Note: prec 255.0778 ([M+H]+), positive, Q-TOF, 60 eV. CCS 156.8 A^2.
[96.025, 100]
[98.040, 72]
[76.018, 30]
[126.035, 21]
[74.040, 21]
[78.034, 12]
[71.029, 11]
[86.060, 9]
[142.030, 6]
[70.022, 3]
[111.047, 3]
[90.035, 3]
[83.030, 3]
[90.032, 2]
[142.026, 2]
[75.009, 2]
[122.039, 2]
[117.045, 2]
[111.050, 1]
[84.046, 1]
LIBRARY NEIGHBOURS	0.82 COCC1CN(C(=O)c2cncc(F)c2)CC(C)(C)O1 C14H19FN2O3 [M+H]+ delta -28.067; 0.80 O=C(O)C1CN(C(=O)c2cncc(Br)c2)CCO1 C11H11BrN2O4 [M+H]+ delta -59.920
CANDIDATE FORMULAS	C11H11FN2O4 (+0.9 ppm), C7H16ClN4O2P (+2.3 ppm), C8H12F2N2O5 (-3.6 ppm); 25 CHNOPSFCl formulas within 10 ppm
FORMULA	C11H11FN2O4
FRAGMENTS	126.035 C6H5FNO+; 98.040 C5H5FN+; 96.025 C5H3FN+; 78.034 C5H4N+; 76.018 C5H2N+
SMILES	O=C(c1cncc(F)c1)N1CCOCC1C(=O)O
